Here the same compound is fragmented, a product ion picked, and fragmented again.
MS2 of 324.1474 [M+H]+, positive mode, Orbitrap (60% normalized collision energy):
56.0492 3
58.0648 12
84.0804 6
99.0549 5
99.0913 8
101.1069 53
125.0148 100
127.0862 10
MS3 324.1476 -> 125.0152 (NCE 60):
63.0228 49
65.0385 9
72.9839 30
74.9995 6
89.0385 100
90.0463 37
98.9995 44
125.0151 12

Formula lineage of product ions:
C16H23ClN3O2+ -(C9H17N3O2)-> C7H6Cl+
formula: C16H22ClN3O2
smiles: N1(C(N)=O)CCCN(C(=O)C(C)Cc2cccc(Cl)c2)CC1
